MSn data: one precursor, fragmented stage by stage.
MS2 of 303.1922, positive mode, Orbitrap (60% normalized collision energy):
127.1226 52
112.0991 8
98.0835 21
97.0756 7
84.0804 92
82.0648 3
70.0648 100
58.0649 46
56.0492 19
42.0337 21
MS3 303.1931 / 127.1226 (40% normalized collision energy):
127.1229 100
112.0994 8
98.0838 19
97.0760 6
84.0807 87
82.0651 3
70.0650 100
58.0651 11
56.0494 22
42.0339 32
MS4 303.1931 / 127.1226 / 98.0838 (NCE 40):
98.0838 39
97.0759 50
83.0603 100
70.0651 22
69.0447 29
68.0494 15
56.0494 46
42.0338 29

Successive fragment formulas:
C15H23N6O+, minus C8H8N4O gives C7H15N2+, minus C2H5 gives C5H10N2+
Selected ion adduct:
[M+H]+
Which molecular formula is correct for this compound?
C15H22N6O
Inferred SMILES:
COc1cccc(-c2cn(CCN3CCN(C)CC3)nn2)n1
